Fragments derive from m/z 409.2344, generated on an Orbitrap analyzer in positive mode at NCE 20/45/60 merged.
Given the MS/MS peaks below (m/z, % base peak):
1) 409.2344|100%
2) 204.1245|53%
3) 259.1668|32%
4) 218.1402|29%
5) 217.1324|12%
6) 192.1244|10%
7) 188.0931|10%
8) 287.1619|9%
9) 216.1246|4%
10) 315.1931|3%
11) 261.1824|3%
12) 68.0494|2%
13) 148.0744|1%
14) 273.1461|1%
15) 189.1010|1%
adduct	[M+H]+
precursor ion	C22H29N6O2+
formula	C22H28N6O2
groups	amide; aniline nitrogen; benzene ring; piperazine; pyrimidine
smiles	CCCc1cc(N2CCN(C(=O)C(C)Oc3ccccc3)CC2)nc2nnc(C)n12
name	1-(4-{3-METHYL-5-PROPYL-[1,2,4]TRIAZOLO[4,3-A]PYRIMIDIN-7-YL}PIPERAZIN-1-YL)-2-PHENOXYPROPAN-1-ONE
